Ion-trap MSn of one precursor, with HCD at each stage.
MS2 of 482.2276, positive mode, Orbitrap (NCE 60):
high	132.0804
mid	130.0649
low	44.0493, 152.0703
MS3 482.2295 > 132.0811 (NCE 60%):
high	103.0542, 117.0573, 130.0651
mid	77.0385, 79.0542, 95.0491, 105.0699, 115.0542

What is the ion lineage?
C26H32N3O6+ -(C17H22N2O6)-> C9H10N+
Which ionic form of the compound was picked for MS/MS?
[M+H]+
Give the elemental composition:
C26H31N3O6
Ontology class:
Organic acids and derivatives > Carboxylic acids and derivatives > Amino acids, peptides, and analogues
Write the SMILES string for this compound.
CC(NC(=O)C1Cc2ccccc2CN1C(=O)OC(C)(C)C)C(=O)Nc1ccc2c(c1)OCCO2
